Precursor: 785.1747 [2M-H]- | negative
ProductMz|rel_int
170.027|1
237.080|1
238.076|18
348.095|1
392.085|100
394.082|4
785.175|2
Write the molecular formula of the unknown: C18H20ClN3O3S
SMILES: O=C(O)CC(NC(=O)C1CCN(c2ccc(Cl)cn2)CC1)c1cccs1
Substance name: 3-{[1-(5-chloropyridin-2-yl)piperidin-4-yl]formamido}-3-(thiophen-2-yl)propanoic acid
MS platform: Bruker timsTOF Pro 2
Which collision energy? 20/40/60 eV combined
Collision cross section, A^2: 269.4
